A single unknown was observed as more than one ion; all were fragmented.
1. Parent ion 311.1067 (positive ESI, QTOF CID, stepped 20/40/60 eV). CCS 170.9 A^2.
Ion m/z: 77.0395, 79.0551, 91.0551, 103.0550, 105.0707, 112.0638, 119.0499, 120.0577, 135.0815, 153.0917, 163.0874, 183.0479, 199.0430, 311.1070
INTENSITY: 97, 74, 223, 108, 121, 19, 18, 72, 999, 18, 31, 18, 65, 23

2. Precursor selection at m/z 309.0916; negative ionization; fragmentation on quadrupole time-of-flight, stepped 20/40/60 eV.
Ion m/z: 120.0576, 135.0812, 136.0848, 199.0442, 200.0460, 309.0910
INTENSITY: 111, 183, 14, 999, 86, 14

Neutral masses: 310.0994 from 311.1067 as [M+H]+; 310.0989 from 309.0916 as [M-H]-.
Formula	C14H18N2O4S
Fragments	from the [M+H]+ precursor, 135.0815 C9H11O+, 105.0707 C8H9+, 103.0550 C8H7+, 91.0551 C7H7+, 77.0395 C6H5+
Smiles	COc1c(C)cc(C)cc1S(=O)(=O)Nc1c(C)noc1C
Name	N-(3,5-dimethyl-1,2-oxazol-4-yl)-2-methoxy-3,5-dimethylbenzene-1-sulfonamide
